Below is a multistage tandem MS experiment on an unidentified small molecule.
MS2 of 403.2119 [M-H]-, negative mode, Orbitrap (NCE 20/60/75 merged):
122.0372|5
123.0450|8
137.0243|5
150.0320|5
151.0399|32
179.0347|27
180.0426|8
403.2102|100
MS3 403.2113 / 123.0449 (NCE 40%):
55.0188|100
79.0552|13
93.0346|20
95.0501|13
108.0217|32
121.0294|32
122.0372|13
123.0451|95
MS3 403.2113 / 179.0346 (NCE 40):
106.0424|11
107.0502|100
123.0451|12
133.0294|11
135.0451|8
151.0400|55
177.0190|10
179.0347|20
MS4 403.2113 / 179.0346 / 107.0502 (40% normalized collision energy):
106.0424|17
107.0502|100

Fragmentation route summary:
C23H31O6-, minus C16H24O4 gives C7H7O2-
C23H31O6-, minus C14H24O2 gives C9H7O4-, minus C2O3 gives C7H7O-
Question: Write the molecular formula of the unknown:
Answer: C23H32O6
Question: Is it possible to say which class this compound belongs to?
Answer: Organoheterocyclic compounds / Benzofurans
Question: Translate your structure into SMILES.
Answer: CC1CCC2C(C)(C)C(O)C(O)CC2(C)C12Cc1c(O)cc(CO)c(C=O)c1O2
Question: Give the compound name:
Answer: Mer NF5003B
Question: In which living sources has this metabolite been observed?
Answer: Stachybotrys chartarum
